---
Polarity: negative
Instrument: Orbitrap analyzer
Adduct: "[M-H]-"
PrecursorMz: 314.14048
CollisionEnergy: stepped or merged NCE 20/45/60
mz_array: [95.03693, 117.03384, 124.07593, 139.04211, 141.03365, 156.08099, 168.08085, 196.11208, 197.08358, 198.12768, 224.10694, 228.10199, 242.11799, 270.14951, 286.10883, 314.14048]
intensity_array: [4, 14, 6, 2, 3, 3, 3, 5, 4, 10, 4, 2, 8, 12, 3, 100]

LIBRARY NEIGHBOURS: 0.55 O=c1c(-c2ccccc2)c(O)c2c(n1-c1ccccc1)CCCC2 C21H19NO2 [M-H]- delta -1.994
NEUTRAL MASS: 315.1471
FORMULA: C18H21NO4
PRECURSOR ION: C18H20NO4-
SMILES: CCCn1c(C)c(C(=O)OCC)c(O)c(-c2ccccc2)c1=O
